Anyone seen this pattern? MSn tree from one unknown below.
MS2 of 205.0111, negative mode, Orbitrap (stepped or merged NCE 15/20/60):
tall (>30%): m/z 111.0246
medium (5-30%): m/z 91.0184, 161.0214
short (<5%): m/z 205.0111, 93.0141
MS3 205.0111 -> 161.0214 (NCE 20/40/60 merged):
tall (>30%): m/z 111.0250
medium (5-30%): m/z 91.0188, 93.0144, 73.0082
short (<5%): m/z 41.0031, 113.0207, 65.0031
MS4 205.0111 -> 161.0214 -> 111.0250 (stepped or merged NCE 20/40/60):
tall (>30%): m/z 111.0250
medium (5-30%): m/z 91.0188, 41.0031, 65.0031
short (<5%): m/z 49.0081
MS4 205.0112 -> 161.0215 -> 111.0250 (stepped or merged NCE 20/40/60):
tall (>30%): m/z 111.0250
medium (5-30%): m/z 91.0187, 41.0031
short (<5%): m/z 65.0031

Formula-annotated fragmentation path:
C8H4F3O3- -(CO2)-> C7H4F3O- -(CF2)-> C6H4FO-
C8H4F3O3- -(CO2)-> C7H4F3O- -(CF2)-> C6H4FO-
Q: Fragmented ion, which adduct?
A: [M-H]-
Q: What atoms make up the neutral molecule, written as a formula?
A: C8H5F3O3
Q: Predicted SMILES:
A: O=C(O)c1ccc(F)cc1OC(F)F
Q: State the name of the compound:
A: 2-(difluoromethoxy)-4-fluorobenzoic acid
